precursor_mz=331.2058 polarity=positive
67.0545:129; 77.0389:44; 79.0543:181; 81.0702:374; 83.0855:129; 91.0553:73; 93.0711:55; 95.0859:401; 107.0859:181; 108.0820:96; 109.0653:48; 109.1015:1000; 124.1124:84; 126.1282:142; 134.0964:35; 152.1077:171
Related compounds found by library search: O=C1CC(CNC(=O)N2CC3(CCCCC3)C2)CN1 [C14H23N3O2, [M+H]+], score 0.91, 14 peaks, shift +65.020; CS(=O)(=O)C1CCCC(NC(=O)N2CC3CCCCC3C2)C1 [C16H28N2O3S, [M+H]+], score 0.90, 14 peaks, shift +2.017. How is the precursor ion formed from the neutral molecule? [M+H]+. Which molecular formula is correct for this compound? C16H30N2O3S. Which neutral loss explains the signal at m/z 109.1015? C8H18N2O3S. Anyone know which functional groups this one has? sulfone, urea, pyrrolidine. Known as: N-(2-ethyl-2-methanesulfonylbutyl)-octahydro-1H-isoindole-2-carboxamide. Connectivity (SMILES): C(=O)(NCC(CC)(CC)S(C)(=O)=O)N1CC2CCCCC2C1. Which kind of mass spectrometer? Bruker timsTOF Pro 2. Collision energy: 60 eV. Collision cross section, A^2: 179.3.
